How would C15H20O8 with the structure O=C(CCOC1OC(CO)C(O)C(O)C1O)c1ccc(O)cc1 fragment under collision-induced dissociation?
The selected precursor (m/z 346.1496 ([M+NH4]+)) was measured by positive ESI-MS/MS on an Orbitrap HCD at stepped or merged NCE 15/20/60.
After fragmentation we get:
* 167.0705,100% "C9H11O3+"
* 121.0282,63% "C7H5O2+"
* 149.0597,9% "C9H9O2+"
* 73.0282,5% "C3H5O2+"
* 85.0282,3% "C4H5O2+"
